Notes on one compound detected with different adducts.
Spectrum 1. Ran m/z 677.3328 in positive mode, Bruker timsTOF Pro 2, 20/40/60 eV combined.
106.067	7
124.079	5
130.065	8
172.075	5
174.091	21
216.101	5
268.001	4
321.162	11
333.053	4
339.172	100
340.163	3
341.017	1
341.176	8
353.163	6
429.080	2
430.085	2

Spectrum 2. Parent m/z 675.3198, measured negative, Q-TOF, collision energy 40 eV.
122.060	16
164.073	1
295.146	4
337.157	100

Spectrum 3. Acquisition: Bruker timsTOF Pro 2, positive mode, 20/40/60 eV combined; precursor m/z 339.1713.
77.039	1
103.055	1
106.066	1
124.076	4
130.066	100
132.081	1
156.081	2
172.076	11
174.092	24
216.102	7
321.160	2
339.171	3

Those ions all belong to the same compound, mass 338.1628 from 677.3328 as [2M+H]+, 338.1635 from 675.3198 as [2M-H]-, 338.1640 from 339.1713 as [M+H]+.
1. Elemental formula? C20H22N2O3
2. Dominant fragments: from the [M+H]+ precursor, 216.102 C13H14NO2+, 174.092 C11H12NO+, 172.076 C11H10NO+, 130.066 C9H8N+, 124.076 C7H10NO+
3. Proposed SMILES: CC(=O)N1CC(CCC(=O)Nc2cc(C)ccc2O)c2ccccc21
